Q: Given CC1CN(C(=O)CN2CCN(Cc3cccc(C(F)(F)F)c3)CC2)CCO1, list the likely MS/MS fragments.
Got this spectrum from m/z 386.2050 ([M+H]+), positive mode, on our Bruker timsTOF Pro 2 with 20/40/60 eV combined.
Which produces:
strong (>30%): 159.0420 257.1263 386.2055
medium (5-30%): 70.0652 98.0841 214.0840
weak (<5%): 97.0762 109.0451
Ion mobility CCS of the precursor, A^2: 190.2
